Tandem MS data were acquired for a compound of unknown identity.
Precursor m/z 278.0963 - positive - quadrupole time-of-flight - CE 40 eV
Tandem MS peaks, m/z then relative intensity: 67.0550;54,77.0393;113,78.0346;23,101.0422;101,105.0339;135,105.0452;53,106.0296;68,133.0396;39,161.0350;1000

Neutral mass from [M+H]+: 278.0963 - 1.0073 = 277.0890 Da.
Of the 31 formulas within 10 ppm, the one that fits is C13H15N3O2S (+1.9 ppm, RDBE 8).
Annotated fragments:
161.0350 C8H5N2O2+, loss of C5H11NS
133.0396 C7H5N2O+, loss of C6H11NOS
105.0452 C6H5N2+, loss of C7H11NO2S
101.0422 C5H9S+, loss of C8H7N3O2
67.0550 C5H7+, loss of C8H9N3O2S
Fragmentation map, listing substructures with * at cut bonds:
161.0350 *C(=O)c1cc(-c2ccco2)[nH]n1
133.0396 *c1cc(-c2ccco2)[nH]n1
101.0422 *C1CCSCC1
The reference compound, O=C(NC1CCSCC1)c1cc(-c2ccco2)[nH]n1, has the formula C13H15N3O2S.
